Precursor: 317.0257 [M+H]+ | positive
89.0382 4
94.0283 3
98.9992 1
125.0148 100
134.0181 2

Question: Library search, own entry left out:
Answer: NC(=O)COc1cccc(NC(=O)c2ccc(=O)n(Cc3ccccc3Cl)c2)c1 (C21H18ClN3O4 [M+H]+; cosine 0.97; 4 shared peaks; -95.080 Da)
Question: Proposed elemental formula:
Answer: C14H9ClN4OS
Question: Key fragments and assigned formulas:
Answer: 125.0148 C7H6Cl+, 89.0382 C7H5+
Question: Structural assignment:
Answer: Clc1ccc(Cc2nn3c(-c4ccco4)nnc3s2)cc1
Question: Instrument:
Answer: Orbitrap ID-X
Question: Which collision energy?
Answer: NCE 60
